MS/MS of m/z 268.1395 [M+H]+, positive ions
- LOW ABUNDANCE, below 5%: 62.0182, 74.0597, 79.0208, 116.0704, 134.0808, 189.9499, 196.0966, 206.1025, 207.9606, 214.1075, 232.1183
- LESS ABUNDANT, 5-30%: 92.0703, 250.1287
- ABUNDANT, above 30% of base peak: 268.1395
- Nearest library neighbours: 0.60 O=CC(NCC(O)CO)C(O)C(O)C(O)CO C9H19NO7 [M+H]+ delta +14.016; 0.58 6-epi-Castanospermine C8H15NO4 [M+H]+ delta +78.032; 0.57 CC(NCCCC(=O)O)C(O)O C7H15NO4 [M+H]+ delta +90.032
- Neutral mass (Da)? 267.1318
- Empirical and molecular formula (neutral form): C10H21NO7
- Peak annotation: 250.1287 C10H20NO6+, 92.0703 C3H10NO2+
- SMILES: OCC(CO)NC1CC(O)(CO)C(O)C(O)C1O
- Compound: voglibose
- Instrument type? Orbitrap ID-X
- CE: NCE 20%
